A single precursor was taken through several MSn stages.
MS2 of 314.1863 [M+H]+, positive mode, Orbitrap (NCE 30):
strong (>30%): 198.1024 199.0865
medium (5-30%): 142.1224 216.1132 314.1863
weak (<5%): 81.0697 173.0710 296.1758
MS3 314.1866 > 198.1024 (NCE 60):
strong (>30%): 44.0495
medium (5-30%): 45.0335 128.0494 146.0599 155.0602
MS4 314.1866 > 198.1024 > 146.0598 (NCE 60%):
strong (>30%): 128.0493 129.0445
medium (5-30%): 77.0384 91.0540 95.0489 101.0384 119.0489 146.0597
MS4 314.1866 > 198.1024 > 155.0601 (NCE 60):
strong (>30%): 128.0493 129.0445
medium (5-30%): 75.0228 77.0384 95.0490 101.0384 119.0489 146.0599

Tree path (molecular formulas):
C18H24N3O2+ -(C6H12O2)-> C12H12N3+ -(C2H5N)-> C10H7N2+
formula: C18H23N3O2
smiles: CC(C)CCC(=O)NCCNC(=O)c1ccc2ccccc2n1
